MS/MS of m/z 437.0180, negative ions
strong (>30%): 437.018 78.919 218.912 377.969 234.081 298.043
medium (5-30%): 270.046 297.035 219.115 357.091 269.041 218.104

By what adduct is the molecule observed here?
[M-H]-
MolecularFormula:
C18H19BrN2O4S
Q: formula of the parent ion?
C18H18BrN2O4S-
What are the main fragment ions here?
377.969 C15H11BrN2O3S-; 297.035 C15H9N2O3S-; 219.115 C12H15N2O2-; 218.912 C6H4BrO2S-; 78.919 Br-
Structure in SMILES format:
COCCN1C(=O)CCc2cc(NS(=O)(=O)c3ccccc3Br)ccc21
Identity:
2-bromo-N-[1-(2-methoxyethyl)-2-oxo-1,2,3,4-tetrahydroquinolin-6-yl]benzene-1-sulfonamide
Instrument:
Bruker timsTOF Pro 2
Energy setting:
40 eV
CCS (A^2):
193.9
